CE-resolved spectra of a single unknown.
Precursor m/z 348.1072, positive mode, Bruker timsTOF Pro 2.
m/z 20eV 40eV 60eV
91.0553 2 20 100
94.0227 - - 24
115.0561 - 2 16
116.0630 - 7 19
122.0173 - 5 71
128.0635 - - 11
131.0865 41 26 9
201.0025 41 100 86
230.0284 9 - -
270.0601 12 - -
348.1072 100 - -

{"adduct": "[M+H]+", "formula": "C18H18FNO3S", "name": "1-(2-fluoro-5-methanesulfonylbenzoyl)-2-phenylpyrrolidine", "smiles": "CS(=O)(=O)c1ccc(F)c(C(=O)N2CCCC2c2ccccc2)c1"}
